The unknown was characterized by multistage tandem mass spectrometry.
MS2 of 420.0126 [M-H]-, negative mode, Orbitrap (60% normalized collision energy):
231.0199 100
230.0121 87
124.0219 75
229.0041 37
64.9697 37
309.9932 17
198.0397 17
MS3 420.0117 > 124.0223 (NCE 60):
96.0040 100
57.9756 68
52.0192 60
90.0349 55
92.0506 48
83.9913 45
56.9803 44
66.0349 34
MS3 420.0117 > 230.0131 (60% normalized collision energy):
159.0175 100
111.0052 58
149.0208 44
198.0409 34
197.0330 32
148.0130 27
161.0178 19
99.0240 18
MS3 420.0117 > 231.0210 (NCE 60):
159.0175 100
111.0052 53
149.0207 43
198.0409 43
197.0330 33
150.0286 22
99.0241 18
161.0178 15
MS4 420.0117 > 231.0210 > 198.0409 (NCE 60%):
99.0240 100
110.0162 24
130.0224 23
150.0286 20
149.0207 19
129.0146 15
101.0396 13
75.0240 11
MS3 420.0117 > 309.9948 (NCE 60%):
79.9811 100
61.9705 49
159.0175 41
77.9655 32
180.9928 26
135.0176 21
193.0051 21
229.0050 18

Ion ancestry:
C15H13F3N3O2S3- -(C9H7F3N2O2S2)-> C6H6NS-
C15H13F3N3O2S3- -(C6H7NO2S2)-> C9H6F3N2S- -(HS)-> C9H5F3N2-
formula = C15H14F3N3O2S3
smiles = Cc1sc(-c2cc(C(F)(F)F)[nH]n2)cc1S(=O)(=O)NCCc1cccs1
name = 2-METHYL-N-[2-(THIOPHEN-2-YL)ETHYL]-5-[5-(TRIFLUOROMETHYL)-1H-PYRAZOL-3-YL]THIOPHENE-3-SULFONAMIDE
